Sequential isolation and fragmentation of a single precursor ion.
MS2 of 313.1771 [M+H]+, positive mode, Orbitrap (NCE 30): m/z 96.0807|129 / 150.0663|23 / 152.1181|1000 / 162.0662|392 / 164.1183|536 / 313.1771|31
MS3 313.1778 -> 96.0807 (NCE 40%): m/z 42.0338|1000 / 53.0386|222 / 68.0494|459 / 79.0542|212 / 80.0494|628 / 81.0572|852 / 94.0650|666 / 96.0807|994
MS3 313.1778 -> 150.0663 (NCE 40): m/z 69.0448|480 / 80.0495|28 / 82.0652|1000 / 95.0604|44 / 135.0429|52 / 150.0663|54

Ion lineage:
C16H21N6O+ -(C10H11N5O)-> C6H10N+
C16H21N6O+ -(C9H13N3)-> C7H8N3O+
formula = C16H20N6O
smiles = COc1ccc2[nH]c(CN3CCC(c4ncc[nH]4)CC3)nc2n1
